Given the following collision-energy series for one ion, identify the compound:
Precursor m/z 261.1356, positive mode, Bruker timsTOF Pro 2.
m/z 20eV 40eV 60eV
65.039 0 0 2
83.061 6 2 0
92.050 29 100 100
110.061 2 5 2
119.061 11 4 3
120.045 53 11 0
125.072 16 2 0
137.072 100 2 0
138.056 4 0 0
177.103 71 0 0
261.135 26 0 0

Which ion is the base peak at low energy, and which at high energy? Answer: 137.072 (C7H9N2O+) and 92.050 (C6H6N+), respectively.
adduct: [M+H]+
fragments: 177.103 C10H13N2O+, 137.072 C7H9N2O+, 125.072 C6H9N2O+, 120.045 C7H6NO+, 119.061 C7H7N2+, 92.050 C6H6N+
formula: C13H16N4O2
smiles: Cc1cccc(C(=O)NC(C)(C)c2noc(C)n2)n1
